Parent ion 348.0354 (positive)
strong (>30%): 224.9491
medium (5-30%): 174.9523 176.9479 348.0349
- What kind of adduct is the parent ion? [M+H]+
- Empirical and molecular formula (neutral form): C11H13F4NO3S2
- Major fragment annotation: 224.9491 C6H3F2O3S2+, 176.9479 C5H2FO2S2+, 174.9523 C5H3O3S2+
- Suggested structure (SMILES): CCCN(CC(F)F)C(=O)c1sccc1S(=O)(=O)C(F)F
- Instrument: Bruker timsTOF Pro 2
- Which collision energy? 20 eV
- CCS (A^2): 161.5
